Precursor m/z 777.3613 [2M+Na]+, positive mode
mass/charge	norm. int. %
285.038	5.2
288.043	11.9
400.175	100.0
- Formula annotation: C21H23N5O2
- Precursor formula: C42H46N10NaO4+
- MS2 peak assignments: 400.175 C21H23N5NaO2+
- Structural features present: amide; tertiary amine; benzene ring; piperidine
- Structure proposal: O=C(CN1CCCC(c2nnc[nH]2)C1)Nc1ccccc1Oc1ccccc1
- Instrument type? Bruker timsTOF Pro 2
- CE: 60 eV
- CCS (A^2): 275.4
